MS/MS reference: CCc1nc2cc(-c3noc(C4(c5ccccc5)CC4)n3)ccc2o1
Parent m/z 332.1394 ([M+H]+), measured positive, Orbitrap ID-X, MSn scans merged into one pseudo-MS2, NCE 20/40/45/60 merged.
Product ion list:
mass: 63.023 65.038 77.026 89.038 90.034 91.054 115.054 117.070 145.039 145.064 158.047 173.071 174.042 188.082 189.066 332.139
Intensity: 8 9 11 12 11 24 55 51 8 7 24 73 9 13 52 100
ion: - - - [C7H5+] [C6H4N+] [C7H7+] [C9H7+] [C9H9+] - - [C9H6N2O+] [C10H9N2O+] - [C10H10N3O+] - [C20H18N3O2+]
